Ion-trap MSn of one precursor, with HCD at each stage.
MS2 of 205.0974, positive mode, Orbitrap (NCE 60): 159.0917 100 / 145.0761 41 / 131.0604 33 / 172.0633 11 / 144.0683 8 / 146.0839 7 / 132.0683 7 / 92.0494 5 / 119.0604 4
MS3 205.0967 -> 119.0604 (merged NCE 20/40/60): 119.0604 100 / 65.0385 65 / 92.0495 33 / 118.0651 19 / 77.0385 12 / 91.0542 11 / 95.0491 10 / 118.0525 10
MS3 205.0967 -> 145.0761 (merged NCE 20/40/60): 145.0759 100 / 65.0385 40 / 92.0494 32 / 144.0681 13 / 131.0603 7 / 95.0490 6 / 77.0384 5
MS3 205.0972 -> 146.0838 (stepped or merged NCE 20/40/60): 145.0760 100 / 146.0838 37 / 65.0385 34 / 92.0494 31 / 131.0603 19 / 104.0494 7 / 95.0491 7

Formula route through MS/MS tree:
C11H13N2O2+ -(C4H6O2)-> C7H7N2+
C11H13N2O2+ -(C2H4O2)-> C9H9N2+
C11H13N2O2+ -(C2H3O2)-> C9H10N2+
Which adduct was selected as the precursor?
[M+H]+
Give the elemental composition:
C11H12N2O2
Candidate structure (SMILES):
CCc1nc2ccccc2n1CC(=O)O
